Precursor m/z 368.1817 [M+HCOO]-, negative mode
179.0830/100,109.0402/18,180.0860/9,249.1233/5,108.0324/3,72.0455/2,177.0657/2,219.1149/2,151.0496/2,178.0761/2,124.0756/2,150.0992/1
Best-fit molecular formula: C16H25N3O4
Any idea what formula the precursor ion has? C17H26N3O6-
MS2 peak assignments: 249.1233 C13H17N2O3-, 179.0830 C9H11N2O2-, 109.0402 C5H5N2O-
Write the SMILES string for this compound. CNC(=O)CC1(O)CCCN(C(=O)c2c(C)noc2C(C)C)C1
Best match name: 2-{3-hydroxy-1-[3-methyl-5-(propan-2-yl)-1,2-oxazole-4-carbonyl]piperidin-3-yl}-N-methylacetamide
Instrument: Bruker timsTOF Pro 2
Energy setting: 40 eV
Collision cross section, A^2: 182.8
